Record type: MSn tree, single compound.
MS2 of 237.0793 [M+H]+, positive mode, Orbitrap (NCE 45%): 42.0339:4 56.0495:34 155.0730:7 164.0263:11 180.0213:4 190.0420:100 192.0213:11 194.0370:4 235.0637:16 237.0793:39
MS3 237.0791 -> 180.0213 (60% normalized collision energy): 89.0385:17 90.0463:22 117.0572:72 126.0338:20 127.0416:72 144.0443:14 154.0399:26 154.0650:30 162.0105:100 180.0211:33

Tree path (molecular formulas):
C12H14ClN2O+ -(C3H7N)-> C9H7ClNO+
Formula	C12H13ClN2O
Smiles	O=C1Nc2cc(Cl)ccc2C12CCNCC2
